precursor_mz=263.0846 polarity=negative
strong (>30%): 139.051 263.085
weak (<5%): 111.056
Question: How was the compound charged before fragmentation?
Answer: [M-H]-
Question: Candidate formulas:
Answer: C13H13FN2O3 (+3.2 ppm), C10H17ClF4O (+5.6 ppm), C11H10F2N6 (-6.2 ppm), C21H12 (-7.7 ppm); 25 CHNOPSFCl formulas within 10 ppm
Question: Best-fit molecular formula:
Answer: C13H13FN2O3
Question: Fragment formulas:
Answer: 139.051 C6H7N2O2-, 111.056 C5H7N2O-
Question: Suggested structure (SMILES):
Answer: O=C1NC2(CC2)C(=O)NC1Cc1ccc(O)c(F)c1
Question: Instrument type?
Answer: Bruker timsTOF Pro 2
Question: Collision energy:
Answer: 20 eV
Question: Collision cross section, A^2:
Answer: 160.2
